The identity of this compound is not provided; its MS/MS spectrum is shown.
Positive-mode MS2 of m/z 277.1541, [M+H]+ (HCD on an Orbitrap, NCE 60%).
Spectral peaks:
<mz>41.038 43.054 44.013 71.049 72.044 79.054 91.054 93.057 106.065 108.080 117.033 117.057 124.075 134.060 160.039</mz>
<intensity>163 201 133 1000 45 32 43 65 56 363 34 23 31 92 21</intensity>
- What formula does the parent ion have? C15H21N2O3+
- Product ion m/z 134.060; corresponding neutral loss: C7H13NO2
- Deduce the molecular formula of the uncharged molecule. C15H20N2O3
- Tentative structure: CCNC(=O)c1ccc(C)c(NC(=O)C2CCCO2)c1
